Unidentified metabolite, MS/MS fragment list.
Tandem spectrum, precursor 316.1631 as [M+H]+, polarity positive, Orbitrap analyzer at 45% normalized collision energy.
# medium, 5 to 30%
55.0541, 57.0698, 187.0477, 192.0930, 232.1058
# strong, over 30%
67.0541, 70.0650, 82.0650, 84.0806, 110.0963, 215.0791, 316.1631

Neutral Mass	315.1558
Precursor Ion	C15H21F3N3O+
Fragments	215.0791 C10H10F3N2+; 82.0650 C5H8N+; 70.0650 C4H8N+
Diagnostic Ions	70.0650 = pyrrolinium (proline/pyrrolidine immonium), 57.0698 = butyl cation
Formula	C15H20F3N3O
Rdbe	6
Groups	tertiary amine; aniline nitrogen; pyridine; pyrrolidine; trifluoromethyl
Smiles	FC(F)(F)c1cccnc1NC1CCN(C2CCOCC2)C1
